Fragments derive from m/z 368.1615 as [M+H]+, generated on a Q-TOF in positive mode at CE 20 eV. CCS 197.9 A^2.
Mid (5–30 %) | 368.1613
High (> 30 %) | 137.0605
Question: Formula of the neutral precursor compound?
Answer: C20H21N3O4
Question: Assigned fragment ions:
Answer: 137.0605 C8H9O2+
Question: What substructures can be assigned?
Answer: phenol; methoxy; tertiary amine; benzene ring; morpholine
Question: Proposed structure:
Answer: c1cccc(-c2nc(C3CN(Cc4ccc(OC)c(O)c4)CCO3)no2)c1
Question: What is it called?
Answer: 2-methoxy-5-{[2-(5-phenyl-1,2,4-oxadiazol-3-yl)morpholin-4-yl]methyl}phenol
